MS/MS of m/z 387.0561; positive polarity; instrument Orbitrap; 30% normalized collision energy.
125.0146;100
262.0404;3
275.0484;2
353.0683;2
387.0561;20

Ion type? [M+H]+
Elemental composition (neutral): C19H15ClN2O3S
Give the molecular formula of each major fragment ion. 125.0146 C7H6Cl+
Indicative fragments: 125.0146 = chlorobenzyl
Give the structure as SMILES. O=c1c(SCc2cccc(Cl)c2)nccn1-c1ccc2c(c1)OCCO2
